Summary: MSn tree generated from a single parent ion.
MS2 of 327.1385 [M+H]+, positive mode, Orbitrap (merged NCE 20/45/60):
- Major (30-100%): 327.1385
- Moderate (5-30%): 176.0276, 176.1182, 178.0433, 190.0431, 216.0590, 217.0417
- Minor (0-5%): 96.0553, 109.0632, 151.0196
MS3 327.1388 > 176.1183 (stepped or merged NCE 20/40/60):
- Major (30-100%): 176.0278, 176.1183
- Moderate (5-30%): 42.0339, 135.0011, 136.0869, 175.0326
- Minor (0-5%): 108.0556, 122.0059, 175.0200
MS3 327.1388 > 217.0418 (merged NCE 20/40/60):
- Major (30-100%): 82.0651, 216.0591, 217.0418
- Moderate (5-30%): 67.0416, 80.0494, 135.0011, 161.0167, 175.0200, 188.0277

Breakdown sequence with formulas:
C16H19N6S+ -(C6H5N3S)-> C10H14N3+
Formula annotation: C16H18N6S. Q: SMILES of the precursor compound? c1nc(N2CCC(c3nncn3C3CC3)CC2)c2ccsc2n1.
